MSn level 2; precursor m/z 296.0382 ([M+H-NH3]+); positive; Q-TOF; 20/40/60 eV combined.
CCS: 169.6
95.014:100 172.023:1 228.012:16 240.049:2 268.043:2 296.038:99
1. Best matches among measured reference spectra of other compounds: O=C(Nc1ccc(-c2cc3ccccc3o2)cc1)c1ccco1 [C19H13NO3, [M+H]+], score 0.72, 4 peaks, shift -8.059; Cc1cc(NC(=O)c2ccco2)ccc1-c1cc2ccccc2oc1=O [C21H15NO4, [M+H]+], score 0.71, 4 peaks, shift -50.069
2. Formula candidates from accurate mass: C14H6F2N6O (+1.1 ppm), C16H12N2O3S (+2.0 ppm), C12H11F2N4O2P (-4.2 ppm), C18H13ClO3 (+6.9 ppm); 75 CHNOPSFCl formulas within 10 ppm
3. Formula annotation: C16H12N2O3S
4. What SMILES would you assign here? NC(=O)c1cc(-c2ccccc2)sc1NC(=O)c1ccoc1
